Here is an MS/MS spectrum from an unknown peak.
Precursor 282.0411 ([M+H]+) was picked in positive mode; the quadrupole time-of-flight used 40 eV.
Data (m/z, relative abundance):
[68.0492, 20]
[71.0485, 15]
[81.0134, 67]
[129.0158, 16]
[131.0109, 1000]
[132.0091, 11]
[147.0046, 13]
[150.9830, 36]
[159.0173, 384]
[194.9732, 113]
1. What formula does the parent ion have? C10H11F3NO3S+
2. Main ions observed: 194.9732 C6H2F3O2S+, 150.9830 C5H2F3S+, 131.0109 C6H2F3+
3. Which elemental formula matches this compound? C10H10F3NO3S
4. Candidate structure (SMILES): c1c(S(=O)(=O)N2CC(CO)C2)cc(F)c(F)c1F
5. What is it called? [1-(3,4,5-trifluorobenzenesulfonyl)azetidin-3-yl]methanol
